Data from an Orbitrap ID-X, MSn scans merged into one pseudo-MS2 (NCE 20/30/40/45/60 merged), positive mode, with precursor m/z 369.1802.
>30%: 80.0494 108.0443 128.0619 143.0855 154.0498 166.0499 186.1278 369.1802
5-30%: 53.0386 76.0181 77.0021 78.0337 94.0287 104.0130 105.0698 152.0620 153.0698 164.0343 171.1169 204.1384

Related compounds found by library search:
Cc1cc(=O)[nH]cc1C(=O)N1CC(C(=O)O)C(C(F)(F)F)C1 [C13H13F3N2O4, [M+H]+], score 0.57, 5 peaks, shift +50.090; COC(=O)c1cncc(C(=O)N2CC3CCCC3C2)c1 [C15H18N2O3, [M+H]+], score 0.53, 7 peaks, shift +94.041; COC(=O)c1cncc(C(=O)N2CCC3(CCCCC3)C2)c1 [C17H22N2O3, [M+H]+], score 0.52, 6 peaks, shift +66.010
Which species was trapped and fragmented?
[M+H]+
Assigned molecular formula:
C21H24N2O4
Fragmentation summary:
186.1278 C13H16N+, 166.0499 C8H8NO3+, 80.0494 C5H6N+
Candidate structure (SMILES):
COC(=O)c1cncc(C(=O)N2CCC(C(O)c3ccccc3C)CC2)c1
